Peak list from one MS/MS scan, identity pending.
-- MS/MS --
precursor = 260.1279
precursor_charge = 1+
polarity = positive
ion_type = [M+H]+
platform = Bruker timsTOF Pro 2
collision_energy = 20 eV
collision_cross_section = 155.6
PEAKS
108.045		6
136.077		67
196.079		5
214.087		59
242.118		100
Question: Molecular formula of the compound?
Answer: C15H17NO3
Question: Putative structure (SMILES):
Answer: CCOc1cccc(COc2ccccc2CO)n1
Question: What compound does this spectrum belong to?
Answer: {2-[(6-ethoxypyridin-2-yl)methoxy]phenyl}methanol
